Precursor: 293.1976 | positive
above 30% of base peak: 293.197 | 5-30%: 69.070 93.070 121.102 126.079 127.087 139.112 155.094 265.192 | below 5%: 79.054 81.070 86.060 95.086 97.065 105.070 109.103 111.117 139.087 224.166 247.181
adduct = [M+H]+
candidate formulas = C8H24N10S (-1.0 ppm), C15H24N4O2 (+1.4 ppm), C15H32OS2 (+3.0 ppm), C13H23F3N4 (+9.7 ppm); 10 CHNOPSFCl formulas within 10 ppm
formula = C15H24N4O2
smiles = CC1(C)CC2(CO1)CC(NC1COCC1n1ccnn1)C2
instrument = Bruker timsTOF Pro 2
collision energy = 20 eV
ccs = 173.9
